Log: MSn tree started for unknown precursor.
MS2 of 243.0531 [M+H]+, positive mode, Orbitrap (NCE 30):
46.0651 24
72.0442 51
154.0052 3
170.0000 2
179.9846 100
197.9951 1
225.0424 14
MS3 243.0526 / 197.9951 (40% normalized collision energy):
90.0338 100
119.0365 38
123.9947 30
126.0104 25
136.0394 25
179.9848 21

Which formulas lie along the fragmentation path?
C10H12ClN2O3+, minus C2H7N gives C8H5ClNO3+
Proposed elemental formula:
C10H11ClN2O3
Translate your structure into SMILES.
CN(C)C(=O)Nc1ccc(Cl)c(C(=O)O)c1
